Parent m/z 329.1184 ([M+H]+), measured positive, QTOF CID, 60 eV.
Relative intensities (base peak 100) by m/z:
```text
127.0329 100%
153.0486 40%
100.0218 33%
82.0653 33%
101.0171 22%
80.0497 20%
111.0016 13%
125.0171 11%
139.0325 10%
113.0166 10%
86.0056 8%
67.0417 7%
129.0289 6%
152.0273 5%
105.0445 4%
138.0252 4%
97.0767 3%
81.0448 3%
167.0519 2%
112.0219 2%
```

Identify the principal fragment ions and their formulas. 153.0486 C7H9N2S+, 127.0329 C5H7N2S+, 82.0653 C5H8N+
Anyone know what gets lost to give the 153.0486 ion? C8H8N4O
Proposed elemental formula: C15H16N6OS
Connectivity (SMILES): c1cncc(-c2noc(CN3CCN(c4nccs4)CC3)n2)c1
